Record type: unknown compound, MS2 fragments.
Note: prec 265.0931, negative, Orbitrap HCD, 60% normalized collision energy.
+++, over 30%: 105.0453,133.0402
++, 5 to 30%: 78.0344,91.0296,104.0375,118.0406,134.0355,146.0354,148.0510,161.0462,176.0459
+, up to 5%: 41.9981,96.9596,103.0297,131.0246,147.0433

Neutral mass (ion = [M-H]-): 265.0931 + 1.0073 = 266.1004 Da.
Note: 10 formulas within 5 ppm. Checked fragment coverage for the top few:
C12H15FN4S +0.9 ppm, 58%
C11H14N4O4 -4.2 ppm, 99%
C9H13F3N4O2 +4.9 ppm, 54%
Only C11H14N4O4 explains m/z 133.0402, assigning it to C7H5N2O-; C12H15FN4S does not.
Assigned: C11H14N4O4; ppm error -4.2; rings + double bonds 7.
My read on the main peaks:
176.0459 C8H6N3O2-, loss of C3H7NO2
161.0462 C7H5N4O-, loss of C4H8O3
148.0510 C7H6N3O-, loss of C4H7NO3
147.0433 C7H5N3O-, loss of C4H8NO3
146.0354 C7H4N3O-, loss of C4H9NO3
134.0355 C6H4N3O-, loss of C5H9NO3
133.0402 C7H5N2O-, loss of C4H8N2O3
118.0406 C6H4N3-, loss of C5H9NO4
78.0344 C5H4N-, loss of C6H9N3O4
For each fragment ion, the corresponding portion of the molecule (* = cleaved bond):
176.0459 *C(O)C(*)c1c[nH]c2c(=O)nc[nH]c12
161.0462 *NC(*)c1c[nH]c2c(=O)nc[nH]c12
148.0510 *C(*)c1c[nH]c2c(=O)nc[nH]c12
147.0433 *C(*)c1c[nH]c2c(=O)nc[nH]c12
Q: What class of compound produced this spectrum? Organoheterocyclic compounds > Pyrrolopyrimidines
Hit: Forodesine, C11H14N4O4, O=c1nc[nH]c2c(C3NC(CO)C(O)C3O)c[nH]c12
